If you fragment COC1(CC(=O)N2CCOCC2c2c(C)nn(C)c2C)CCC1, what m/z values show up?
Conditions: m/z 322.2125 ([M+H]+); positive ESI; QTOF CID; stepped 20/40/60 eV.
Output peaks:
86.0604 100 C4H8NO+
153.1029 75 C8H13N2O+
138.0915 69 C8H12NO+
322.2137 63 C17H28N3O3+
290.1872 42 C16H24N3O2+
170.1184 38 C9H16NO2+
85.0650 29 C5H9O+
212.1287 26 C11H18NO3+
95.0495 22 C6H7O+
111.0923 21 C6H11N2+
123.0922 19 C7H11N2+
180.1026 18 C10H14NO2+
135.0925 16 C8H11N2+
222.1241 15 C11H16N3O2+
163.1236 11 C10H15N2+
124.0989 10 C7H12N2+
196.1449 10 C10H18N3O+
82.0655 9 C5H8N+
67.0547 9 C5H7+
137.1076 8 C8H13N2+
CCS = 176.4
